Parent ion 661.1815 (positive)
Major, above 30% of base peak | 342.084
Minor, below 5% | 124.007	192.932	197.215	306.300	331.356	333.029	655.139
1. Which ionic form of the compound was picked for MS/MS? [2M+Na]+
2. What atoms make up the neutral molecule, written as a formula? C15H14FN3O4
3. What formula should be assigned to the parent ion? C30H28F2N6NaO8+
4. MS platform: Bruker timsTOF Pro 2
5. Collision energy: 20/40/60 eV combined
6. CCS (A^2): 220.8
